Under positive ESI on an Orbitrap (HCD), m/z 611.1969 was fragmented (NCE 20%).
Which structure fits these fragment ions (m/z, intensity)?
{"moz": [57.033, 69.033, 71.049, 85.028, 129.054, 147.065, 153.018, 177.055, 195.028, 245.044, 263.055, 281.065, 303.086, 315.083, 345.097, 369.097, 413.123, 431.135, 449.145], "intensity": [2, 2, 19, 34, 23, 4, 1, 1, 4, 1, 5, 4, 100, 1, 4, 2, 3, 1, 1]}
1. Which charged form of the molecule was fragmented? [M+H]+
2. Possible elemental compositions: C28H34O15 (-0.2 ppm), C25H38Cl2FN4O6P (+1.0 ppm), C22H30ClF3N8O7 (+3.0 ppm); 441 CHNOPSFCl formulas within 5 ppm
3. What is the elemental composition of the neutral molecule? C28H34O15
4. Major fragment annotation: 303.086 C16H15O6+, 129.054 C6H9O3+, 85.028 C4H5O2+
5. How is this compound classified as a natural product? Shikimates and Phenylpropanoids; Flavonoids
6. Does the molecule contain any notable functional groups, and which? ketone; phenol; alcohol; methoxy; glycoside; benzene ring
7. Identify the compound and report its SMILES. COc1ccc(C2CC(=O)c3c(O)cc(OC4OC(COC5OC(C)C(O)C(O)C5O)C(O)C(O)C4O)cc3O2)cc1O
8. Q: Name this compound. hesperidin
